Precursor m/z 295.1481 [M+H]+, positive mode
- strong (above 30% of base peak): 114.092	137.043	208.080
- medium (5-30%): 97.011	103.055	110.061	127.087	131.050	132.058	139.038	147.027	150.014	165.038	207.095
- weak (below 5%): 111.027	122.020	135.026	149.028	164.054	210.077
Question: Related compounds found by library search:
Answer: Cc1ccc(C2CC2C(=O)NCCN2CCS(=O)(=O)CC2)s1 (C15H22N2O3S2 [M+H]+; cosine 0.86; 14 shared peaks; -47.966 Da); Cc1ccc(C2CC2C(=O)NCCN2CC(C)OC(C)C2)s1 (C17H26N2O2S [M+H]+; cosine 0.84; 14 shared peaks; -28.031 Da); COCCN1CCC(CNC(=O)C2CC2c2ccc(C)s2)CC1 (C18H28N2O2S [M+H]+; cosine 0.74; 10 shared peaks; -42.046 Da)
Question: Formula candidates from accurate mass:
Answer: C15H22N2O2S (+2.1 ppm), C12H20F6O (-3.4 ppm), C13H24FO4P (+4.1 ppm), C14H27ClO2S (-4.1 ppm), C17H23ClO2 (+7.4 ppm); 24 CHNOPSFCl formulas within 10 ppm
Question: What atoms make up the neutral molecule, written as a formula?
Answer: C15H22N2O2S
Question: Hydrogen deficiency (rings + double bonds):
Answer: 6
Question: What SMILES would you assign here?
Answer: Cc1ccc(C2CC2C(=O)NCCNC(=O)C(C)C)s1
Question: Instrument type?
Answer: Bruker timsTOF Pro 2
Question: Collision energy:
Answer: 40 eV
Question: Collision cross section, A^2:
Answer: 169.3
